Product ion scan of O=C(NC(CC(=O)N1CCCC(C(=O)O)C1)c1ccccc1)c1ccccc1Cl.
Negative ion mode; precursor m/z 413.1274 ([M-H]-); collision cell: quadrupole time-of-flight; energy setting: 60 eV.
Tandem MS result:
mz,intensity,formula
128.0723,100,C6H10NO2-
103.0553,12,C8H7-
214.1227,6,C14H16NO-
131.0493,2,C9H7O-
